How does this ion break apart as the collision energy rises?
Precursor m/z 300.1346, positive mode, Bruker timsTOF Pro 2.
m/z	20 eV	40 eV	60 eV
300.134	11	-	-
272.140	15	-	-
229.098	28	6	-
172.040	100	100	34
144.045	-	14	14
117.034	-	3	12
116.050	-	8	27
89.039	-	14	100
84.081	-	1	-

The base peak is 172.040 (C10H6NO2+) when the collision energy is low and 89.039 (C7H5+) when it is high.
Ion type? [M+H]+
So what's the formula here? C16H17N3O3
Give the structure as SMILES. o1cncc1-c1ccc(C(=O)N2CCCNC(=O)C2C)cc1
